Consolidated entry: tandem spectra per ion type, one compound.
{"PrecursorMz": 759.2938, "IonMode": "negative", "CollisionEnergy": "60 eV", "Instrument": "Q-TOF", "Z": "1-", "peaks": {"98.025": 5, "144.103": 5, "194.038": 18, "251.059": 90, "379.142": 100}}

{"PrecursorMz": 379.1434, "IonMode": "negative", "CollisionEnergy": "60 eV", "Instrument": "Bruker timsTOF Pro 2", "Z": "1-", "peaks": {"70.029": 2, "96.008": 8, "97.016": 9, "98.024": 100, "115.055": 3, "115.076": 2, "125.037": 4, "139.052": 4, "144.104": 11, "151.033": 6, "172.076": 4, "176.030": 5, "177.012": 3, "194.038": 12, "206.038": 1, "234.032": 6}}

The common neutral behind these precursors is 380.1505 from 759.2938 as [2M-H]-, 380.1507 from 379.1434 as [M-H]-.
Suggest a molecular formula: C19H25ClN2O4. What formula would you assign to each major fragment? from the [2M-H]- precursor, 379.142 C19H24ClN2O4-, 251.059 C12H12ClN2O2-, 194.038 C10H9ClNO-, 144.103 C7H14NO2-, 98.025 C4H4NO2-. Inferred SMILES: CCC(CC)(CNC(=O)C1CC(=O)N(C)C1c1cccc(Cl)c1)C(=O)O.
